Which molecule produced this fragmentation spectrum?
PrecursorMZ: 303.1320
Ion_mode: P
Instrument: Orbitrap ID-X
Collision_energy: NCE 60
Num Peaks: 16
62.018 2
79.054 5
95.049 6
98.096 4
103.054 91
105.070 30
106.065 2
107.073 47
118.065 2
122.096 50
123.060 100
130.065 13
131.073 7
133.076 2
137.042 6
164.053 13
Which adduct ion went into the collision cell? [M+H]+. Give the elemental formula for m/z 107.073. C7H9N+. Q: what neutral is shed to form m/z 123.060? C9H12N2S. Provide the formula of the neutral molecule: C17H19FN2S. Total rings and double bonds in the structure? 9. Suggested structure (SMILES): Cc1ccc(C)c(NC(=S)NCCc2ccc(F)cc2)c1. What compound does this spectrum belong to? 1-(2,5-dimethylphenyl)-3-[2-(4-fluorophenyl)ethyl]thiourea.
